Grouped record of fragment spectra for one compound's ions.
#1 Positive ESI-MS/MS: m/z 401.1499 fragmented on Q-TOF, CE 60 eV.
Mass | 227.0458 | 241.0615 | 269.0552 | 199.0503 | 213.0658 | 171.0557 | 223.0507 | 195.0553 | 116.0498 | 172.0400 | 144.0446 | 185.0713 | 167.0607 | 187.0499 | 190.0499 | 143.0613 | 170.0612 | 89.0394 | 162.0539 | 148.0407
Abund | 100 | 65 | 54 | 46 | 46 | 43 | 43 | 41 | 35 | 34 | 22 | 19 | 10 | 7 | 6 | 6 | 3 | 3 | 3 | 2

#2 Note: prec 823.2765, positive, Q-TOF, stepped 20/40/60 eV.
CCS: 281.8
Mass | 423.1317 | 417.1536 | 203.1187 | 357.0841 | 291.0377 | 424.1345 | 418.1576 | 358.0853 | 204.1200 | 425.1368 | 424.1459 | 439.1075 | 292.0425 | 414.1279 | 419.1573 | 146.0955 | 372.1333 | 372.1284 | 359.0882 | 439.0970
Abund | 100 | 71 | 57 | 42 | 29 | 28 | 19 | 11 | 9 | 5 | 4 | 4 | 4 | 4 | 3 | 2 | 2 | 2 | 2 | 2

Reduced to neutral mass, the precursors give 400.1426 from 401.1499 as [M+H]+; 400.1436 from 823.2765 as [2M+Na]+.
Formula	C24H20N2O4
Fragments	from the [M+H]+ precursor, 269.0552 C14H9N2O4+, 241.0615 C13H9N2O3+, 227.0458 C12H7N2O3+, 199.0503 C11H7N2O2+, 171.0557 C10H7N2O+
Smiles	O=C1C2C3C=CC(C3)C2C(=O)N1c1cccc(N2C(=O)C3C4C=CC(C4)C3C2=O)c1
